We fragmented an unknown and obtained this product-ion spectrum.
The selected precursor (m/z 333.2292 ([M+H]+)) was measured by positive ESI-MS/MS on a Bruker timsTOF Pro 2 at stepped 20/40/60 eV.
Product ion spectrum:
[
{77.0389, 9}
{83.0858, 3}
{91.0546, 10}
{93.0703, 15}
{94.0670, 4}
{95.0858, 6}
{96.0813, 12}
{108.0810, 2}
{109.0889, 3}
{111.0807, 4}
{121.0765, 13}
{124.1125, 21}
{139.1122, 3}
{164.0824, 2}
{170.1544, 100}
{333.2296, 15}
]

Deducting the [M+H]+ adduct from the precursor gives 333.2292 - 1.0073 = 332.2219 Da.
My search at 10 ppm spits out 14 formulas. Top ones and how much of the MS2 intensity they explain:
C15H29FN4O3 -1.3 ppm, 81%
C18H28N4O2 +2.1 ppm, 98%
C16H33N2O3P -2.9 ppm, 81%
C11H25FN10O +6.7 ppm, 97%
C15H32N4O2S -8.0 ppm, 81%
Of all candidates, C18H28N4O2 explains the product ions best (+2.1 ppm, RDBE 7).
Breaking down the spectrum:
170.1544 C10H20NO+, loss of C8H9N3O
124.1125 C8H14N+, loss of C10H15N3O2
121.0765 C7H9N2+, loss of C11H20N2O2
96.0813 C6H10N+, loss of C12H19N3O2
93.0703 C7H9+, loss of C11H20N4O2
91.0546 C7H7+, loss of C11H22N4O2
77.0389 C6H5+, loss of C12H24N4O2
Fragment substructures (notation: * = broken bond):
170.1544 *N(C)C1CC(OCC)C12CCC2
124.1125 *C1CC(N(*)C)C12CCC2
121.0765 *C1CCc2cn[nH]c2C1
93.0703 *C1CC(*)C12CCC2
Identified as C(=O)(NC1CCc2cn[nH]c2C1)N(C)C1CC(OCC)C12CCC2 (molecular formula C18H28N4O2).
